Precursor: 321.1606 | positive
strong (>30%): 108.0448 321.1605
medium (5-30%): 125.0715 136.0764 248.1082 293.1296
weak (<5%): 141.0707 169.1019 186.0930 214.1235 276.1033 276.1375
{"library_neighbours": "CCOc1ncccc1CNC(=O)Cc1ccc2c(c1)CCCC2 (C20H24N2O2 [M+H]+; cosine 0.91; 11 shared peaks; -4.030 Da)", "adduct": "[M+H]+", "neutral_mass": "320.1525", "candidate_formulas": "C8H23F2N6O3P (-1.3 ppm), C20H20N2O2 (+2.6 ppm), C12H25ClN6S (-5.2 ppm); 34 CHNOPSFCl formulas within 10 ppm", "formula": "C20H20N2O2", "neutral_losses": "C2H4 (ethylene) to 293.1296", "smiles": "O=C(Cc1cccc2ccccc12)NCc1cccnc1OCC", "name": "N-[(2-ethoxypyridin-3-yl)methyl]-2-(naphthalen-1-yl)acetamide", "instrument": "Bruker timsTOF Pro 2", "collision_energy": "20 eV", "ccs": "168.5"}
